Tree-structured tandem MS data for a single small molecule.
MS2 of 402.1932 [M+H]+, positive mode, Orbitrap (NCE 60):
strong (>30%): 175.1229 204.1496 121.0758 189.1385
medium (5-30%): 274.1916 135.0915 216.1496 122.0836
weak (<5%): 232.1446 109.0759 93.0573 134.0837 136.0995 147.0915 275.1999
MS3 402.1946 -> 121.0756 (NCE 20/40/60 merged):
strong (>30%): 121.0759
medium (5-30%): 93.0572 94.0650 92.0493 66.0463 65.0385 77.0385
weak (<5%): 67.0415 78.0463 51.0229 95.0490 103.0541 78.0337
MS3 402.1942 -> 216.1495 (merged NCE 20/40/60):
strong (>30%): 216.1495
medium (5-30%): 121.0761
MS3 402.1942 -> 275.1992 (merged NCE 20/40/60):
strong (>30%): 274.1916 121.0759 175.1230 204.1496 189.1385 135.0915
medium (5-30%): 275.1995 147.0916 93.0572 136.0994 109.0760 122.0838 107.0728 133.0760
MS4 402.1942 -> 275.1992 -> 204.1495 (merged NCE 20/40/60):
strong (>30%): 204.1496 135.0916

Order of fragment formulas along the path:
C22H29ClN3O2+ -(C15H20ClNO2)-> C7H9N2+
C22H29ClN3O2+ -(C9H11ClO2)-> C13H18N3+
{"formula": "C22H28ClN3O2", "smiles": "Cc1cc(N2CCC(CNC(=O)C(C)(C)Oc3ccc(Cl)cc3)CC2)ccn1"}
